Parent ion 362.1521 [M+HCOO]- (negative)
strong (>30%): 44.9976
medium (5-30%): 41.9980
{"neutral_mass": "317.1540", "formula": "C17H20FN3O2", "fragments": "41.9980 CNO-", "diagnostic_ions": "41.9980 = cyanate", "smiles": "Cc1noc(C2(NC(=O)Cc3ccc(F)cc3)CCCCC2)n1", "instrument": "Orbitrap ID-X", "collision_energy": "NCE 60%"}
